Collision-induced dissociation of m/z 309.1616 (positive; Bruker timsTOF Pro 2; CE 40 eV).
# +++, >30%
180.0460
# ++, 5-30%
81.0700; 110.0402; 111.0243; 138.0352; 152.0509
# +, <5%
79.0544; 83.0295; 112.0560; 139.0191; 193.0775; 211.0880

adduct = [M+H]+
neutral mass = 308.1536
precursor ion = C16H22FN2O3+
fragments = 180.0460 C9H7FNO2+; 152.0509 C8H7FNO+; 110.0402 C6H5FN+
formula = C16H21FN2O3
rdbe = 7
groups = amide; benzene ring; aryl fluoride
smiles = CC(=O)Nc1ccc(F)c(C(=O)N(C)CC2CCCCO2)c1
